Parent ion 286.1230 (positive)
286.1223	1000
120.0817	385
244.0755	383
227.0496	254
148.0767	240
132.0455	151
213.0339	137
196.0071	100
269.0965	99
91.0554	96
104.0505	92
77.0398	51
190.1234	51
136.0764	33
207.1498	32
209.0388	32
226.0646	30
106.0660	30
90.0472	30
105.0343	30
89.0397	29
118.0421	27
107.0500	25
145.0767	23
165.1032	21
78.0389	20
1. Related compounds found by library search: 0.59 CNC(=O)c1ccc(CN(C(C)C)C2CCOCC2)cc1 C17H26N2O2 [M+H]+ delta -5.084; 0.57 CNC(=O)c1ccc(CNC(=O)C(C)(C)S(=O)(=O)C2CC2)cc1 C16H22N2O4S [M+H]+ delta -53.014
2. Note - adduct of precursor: [M+H]+
3. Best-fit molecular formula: C12H19N3O3S
4. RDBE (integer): 5
5. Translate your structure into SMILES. N(Cc1ccc(C(=O)N(C)C(C)C)cc1)S(N)(=O)=O
6. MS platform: Bruker timsTOF Pro 2
7. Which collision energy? 20/40/60 eV combined
8. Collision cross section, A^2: 168.7
